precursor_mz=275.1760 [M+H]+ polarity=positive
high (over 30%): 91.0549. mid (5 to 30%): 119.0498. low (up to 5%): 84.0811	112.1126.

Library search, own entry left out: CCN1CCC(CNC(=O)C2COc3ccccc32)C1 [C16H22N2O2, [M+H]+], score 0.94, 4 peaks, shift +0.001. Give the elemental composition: C16H22N2O2. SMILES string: CC(N)C1CCCN(C(=O)C2COc3ccccc32)C1. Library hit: 1-[1-(2,3-dihydro-1-benzofuran-3-carbonyl)piperidin-3-yl]ethan-1-amine. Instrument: Bruker timsTOF Pro 2. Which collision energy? 60 eV. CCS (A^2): 161.7.
